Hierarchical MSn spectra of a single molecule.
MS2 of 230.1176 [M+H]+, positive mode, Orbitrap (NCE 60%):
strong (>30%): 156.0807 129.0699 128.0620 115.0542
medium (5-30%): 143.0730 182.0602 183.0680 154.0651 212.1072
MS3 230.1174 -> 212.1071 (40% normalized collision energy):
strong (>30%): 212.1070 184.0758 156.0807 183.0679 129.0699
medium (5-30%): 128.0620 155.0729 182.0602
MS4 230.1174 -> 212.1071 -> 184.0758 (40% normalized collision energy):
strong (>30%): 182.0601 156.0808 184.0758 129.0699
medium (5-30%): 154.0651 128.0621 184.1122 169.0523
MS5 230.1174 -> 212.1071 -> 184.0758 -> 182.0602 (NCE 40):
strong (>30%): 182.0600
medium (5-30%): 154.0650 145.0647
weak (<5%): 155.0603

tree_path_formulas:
C14H16NO2+ -(H2O)-> C14H14NO+ -(C2H4)-> C12H10NO+ -(H2)-> C12H8NO+
Formula	C14H15NO2
Smiles	O=C(O)c1c(-c2ccccc2)cn(CC)c1C
